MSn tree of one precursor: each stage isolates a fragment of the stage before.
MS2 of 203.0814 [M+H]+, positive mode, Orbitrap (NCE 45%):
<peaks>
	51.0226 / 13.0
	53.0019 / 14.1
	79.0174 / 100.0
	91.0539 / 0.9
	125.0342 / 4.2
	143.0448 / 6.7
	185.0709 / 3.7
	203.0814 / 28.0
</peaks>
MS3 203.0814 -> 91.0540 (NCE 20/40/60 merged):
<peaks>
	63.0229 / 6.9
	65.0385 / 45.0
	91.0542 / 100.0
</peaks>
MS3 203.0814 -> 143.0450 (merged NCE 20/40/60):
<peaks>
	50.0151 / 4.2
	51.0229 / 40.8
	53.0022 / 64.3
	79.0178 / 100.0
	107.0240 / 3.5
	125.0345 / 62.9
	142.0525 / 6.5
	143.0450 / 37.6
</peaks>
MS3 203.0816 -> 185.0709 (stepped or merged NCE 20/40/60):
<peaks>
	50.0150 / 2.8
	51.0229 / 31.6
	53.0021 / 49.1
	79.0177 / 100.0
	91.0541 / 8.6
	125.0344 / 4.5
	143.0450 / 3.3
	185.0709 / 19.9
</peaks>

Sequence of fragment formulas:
C11H11N2O2+ -(C4H4N2O2)-> C7H7+
C11H11N2O2+ -(H2O)-> C11H9N2O+
1. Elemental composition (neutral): C11H10N2O2
2. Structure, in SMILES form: O=C(O)c1cc(Cc2ccccc2)[nH]n1
